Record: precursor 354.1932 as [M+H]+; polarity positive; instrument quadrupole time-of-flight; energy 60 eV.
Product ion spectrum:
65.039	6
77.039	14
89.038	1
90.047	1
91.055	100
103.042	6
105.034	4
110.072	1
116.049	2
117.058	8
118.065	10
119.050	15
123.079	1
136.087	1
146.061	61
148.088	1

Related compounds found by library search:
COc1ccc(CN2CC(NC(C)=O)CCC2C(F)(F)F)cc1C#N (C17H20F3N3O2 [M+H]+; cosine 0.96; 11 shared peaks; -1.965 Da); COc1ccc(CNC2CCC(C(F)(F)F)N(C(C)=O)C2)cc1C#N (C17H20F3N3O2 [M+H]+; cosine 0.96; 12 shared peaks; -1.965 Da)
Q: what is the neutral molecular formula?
C19H23N5O2
Peaks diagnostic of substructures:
91.055 = benzyl/tropylium, 77.039 = phenyl
Tentative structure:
COc1ccc(CNCC2CCC(c3nc(C4CC4)n[nH]3)O2)cc1C#N
Common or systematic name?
5-[({[(2R,5S)-5-(3-cyclopropyl-1H-1,2,4-triazol-5-yl)oxolan-2-yl]methyl}amino)methyl]-2-methoxybenzonitrile
